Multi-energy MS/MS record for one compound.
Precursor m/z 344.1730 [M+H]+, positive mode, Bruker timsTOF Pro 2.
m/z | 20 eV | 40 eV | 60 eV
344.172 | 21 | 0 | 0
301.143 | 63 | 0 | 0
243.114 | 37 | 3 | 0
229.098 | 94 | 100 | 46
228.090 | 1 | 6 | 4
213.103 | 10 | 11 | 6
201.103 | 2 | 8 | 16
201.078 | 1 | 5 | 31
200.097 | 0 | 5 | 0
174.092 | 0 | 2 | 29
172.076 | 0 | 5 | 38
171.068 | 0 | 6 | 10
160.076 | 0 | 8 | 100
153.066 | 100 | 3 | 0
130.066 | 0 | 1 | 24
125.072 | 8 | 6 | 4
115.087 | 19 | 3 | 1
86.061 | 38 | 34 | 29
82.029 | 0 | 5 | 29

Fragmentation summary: 201.078 C10H9N4O+; 174.092 C11H12NO+; 172.076 C11H10NO+; 160.076 C10H10NO+; 130.066 C9H8N+; 86.061 C4H8NO+
Proposed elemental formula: C17H21N5O3
Best-matching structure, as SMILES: COc1ccc2c(c1NC(=O)c1cn(CC(=O)N(C)C)nn1)CCC2
